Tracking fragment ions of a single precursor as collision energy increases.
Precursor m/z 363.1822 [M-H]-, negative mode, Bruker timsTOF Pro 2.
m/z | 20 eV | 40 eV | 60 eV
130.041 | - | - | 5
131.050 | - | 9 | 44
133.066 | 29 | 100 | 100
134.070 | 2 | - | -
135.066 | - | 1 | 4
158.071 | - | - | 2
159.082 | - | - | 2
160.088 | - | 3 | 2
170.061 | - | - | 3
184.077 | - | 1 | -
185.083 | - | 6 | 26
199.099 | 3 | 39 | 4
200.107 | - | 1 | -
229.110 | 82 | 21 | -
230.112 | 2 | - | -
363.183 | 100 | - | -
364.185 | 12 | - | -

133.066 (C9H9O-) becomes the base peak at high energy, while 363.183 (C21H23N4O2-) holds that role at low energy.
Q: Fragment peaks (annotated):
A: 229.110 C12H13N4O-, 199.099 C11H11N4-, 185.083 C10H9N4-, 133.066 C9H9O-, 131.050 C9H7O-
Q: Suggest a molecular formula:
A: C21H24N4O2
Q: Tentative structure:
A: Cc1cc(C)n2nc(C)c(C(=O)NCCOc3ccc4c(c3)CCC4)c2n1
